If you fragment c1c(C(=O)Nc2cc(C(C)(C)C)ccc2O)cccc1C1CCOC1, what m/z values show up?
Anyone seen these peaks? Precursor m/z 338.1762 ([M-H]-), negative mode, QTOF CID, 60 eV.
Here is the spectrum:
158.0612 6 C10H8NO-
174.0561 100 C10H8NO2-
175.0635 32 C10H9NO2-
190.0879 26 C11H12NO2-
274.1252 2 C19H16NO-
304.1349 5 C20H18NO2-
322.1456 6 C20H20NO3-
CCS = 196.3
